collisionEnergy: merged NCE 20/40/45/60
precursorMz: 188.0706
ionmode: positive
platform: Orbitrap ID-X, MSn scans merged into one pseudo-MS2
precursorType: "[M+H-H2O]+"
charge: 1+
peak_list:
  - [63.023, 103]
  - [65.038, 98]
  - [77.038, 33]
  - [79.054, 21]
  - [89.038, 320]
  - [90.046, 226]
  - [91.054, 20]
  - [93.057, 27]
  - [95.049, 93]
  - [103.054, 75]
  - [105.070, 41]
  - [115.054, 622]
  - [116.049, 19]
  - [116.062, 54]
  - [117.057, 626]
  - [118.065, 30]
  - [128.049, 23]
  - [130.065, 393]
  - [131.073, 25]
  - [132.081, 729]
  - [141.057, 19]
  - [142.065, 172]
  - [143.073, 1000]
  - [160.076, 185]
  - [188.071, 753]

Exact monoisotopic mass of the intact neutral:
205.0739
Composition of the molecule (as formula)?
C11H11NO3
For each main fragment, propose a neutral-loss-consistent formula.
143.073 C10H9N+, 132.081 C9H10N+, 117.057 C8H7N+
Structurally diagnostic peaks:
130.065 = indolylmethyl (quinolinium); 77.038 = phenyl
Ring/double-bond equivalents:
7
Canonical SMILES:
c1(CO)cn(CC(=O)O)c2ccccc12
